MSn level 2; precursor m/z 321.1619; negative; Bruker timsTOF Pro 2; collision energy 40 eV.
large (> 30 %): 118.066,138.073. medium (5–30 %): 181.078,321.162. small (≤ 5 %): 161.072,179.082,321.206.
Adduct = [M-H]-
Neutral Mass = 322.1693
Candidate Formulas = C17H23FN2O3 (-0.3 ppm), C12H23F5N2O2 (+3.7 ppm), C15H23ClN6 (+5.9 ppm); 27 CHNOPSFCl formulas within 10 ppm
Formula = C17H23FN2O3
Smiles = c1cc(C(=O)NC2(CC(=O)O)CCCCC2)c(F)cc1N(C)C
